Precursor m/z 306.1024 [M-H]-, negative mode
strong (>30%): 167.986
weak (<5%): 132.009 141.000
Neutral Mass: 307.1088
Formula: C15H18ClN3O2
Fragments: 167.986 C7H3ClNO2-; 132.009 C7H2NO2-
Smiles: COc1ccc(NC(=O)Cn2ccnc2C(C)C)cc1Cl
Instrument: Bruker timsTOF Pro 2
Collision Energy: 40 eV
Ccs: 176.7
